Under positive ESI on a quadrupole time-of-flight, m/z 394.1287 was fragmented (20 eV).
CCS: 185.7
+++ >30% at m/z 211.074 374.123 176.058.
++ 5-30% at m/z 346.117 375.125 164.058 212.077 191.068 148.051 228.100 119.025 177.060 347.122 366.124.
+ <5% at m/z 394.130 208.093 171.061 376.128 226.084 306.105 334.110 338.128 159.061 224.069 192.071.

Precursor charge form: [M+H]+
Molecular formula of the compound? C18H15F4N5O
For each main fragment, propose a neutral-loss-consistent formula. 374.123 C18H15F3N5O+, 228.100 C12H13F3N+, 176.058 C7H6N5O+, 164.058 C6H6N5O+
Which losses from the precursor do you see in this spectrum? FH (hydrogen fluoride) to 374.123
Structure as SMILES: c1(C(=O)N2CCC(F)(c3ccccc3C(F)(F)F)CC2)ccc2[nH]nnc2n1
